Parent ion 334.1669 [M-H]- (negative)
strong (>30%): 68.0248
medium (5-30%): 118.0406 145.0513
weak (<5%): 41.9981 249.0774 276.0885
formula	C19H21N5O
diagnostic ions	41.9981 = cyanate
rdbe	12
groups	amide, benzene ring, pyridine
smiles	CC(C)(C)C(NC(=O)c1ccnc(-n2cncn2)c1)c1ccccc1
instrument	Orbitrap ID-X
collision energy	NCE 60%
